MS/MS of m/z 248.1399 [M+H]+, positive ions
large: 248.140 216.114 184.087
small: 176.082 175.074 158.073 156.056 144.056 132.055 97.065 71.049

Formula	C13H17N3O2
Groups	methoxy; nitrile; pyridine; pyrrolidine
Smiles	COCC1CC(OC)CN1c1ccc(C#N)cn1
Instrument	Bruker timsTOF Pro 2
Collision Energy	20 eV
Ccs	156.4
